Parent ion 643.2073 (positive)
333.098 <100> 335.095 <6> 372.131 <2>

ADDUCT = [2M+Na]+
NEUTRAL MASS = 310.1084
FORMULA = C15H19ClN2O3
RDBE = 7
INSTRUMENT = Bruker timsTOF Pro 2
COLLISION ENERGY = 20 eV
CCS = 236.9
